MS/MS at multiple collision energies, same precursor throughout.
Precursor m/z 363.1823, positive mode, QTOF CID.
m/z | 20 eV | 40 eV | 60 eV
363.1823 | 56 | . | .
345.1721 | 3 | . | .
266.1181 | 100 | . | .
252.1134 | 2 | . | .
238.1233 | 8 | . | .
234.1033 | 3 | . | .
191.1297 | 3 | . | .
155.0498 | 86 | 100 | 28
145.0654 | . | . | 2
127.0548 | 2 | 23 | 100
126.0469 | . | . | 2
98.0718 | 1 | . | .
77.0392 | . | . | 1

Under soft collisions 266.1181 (C17H16NO2+) leads; under hard collisions 127.0548 (C10H7+) leads.
Adduct: [M+H]+. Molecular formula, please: C21H22N4O2. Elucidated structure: O=C(Nc1ccn(C)n1)C1CCCN(C(=O)c2cccc3ccccc23)C1.
